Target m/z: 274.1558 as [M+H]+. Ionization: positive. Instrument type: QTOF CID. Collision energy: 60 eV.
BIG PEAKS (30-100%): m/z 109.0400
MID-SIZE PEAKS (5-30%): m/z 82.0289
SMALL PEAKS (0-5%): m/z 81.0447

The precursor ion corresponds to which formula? C15H20N3O2+
MS2 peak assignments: 109.0400 C5H5N2O+
Any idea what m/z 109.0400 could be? C5H5N2O+
From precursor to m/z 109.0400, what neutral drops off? C10H15NO
Deduce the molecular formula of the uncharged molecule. C15H19N3O2
Rings/DBs: 8
Structure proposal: Cc1ccc(OCCNC(=O)c2cnn(C)c2)c(C)c1
